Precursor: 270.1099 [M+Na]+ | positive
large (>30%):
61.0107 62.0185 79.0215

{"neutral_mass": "247.1208", "candidate_formulas": "C12H19F2NS (+0.2 ppm), C14H17NO3 (-0.7 ppm), C8H18N5O2P (+3.5 ppm); 6 CHNOPSFCl formulas within 5 ppm", "formula": "C14H17NO3", "instrument": "Orbitrap ID-X", "collision_energy": "NCE 60%"}
